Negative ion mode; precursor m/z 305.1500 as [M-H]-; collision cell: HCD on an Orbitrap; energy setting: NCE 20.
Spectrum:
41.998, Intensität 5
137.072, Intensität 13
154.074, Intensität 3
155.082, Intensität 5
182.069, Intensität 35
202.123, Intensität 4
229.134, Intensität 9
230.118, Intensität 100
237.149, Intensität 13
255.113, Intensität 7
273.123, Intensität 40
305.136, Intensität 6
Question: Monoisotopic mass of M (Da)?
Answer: 306.1580
Question: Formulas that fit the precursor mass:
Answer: C16H22N2O4 (-2.2 ppm), C16H25ClF2O (+3.5 ppm), C16H28ClFS (-3.8 ppm), C9H22N8O2S (-4.5 ppm); 12 CHNOPSFCl formulas within 5 ppm
Question: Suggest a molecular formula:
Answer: C16H22N2O4
Question: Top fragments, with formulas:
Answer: 273.123 C15H17N2O3-; 230.118 C14H16NO2-; 229.134 C14H17N2O-; 182.069 C8H10N2O3-; 137.072 C7H9N2O-
Question: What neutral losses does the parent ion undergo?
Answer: CH4O (methanol) to 273.123
Question: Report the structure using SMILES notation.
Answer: COC1(CC(C)C)NC(=O)C(O)(Cc2ccccc2)NC1=O
Question: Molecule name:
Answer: Diatretol
Question: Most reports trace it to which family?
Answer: Tricholomataceae
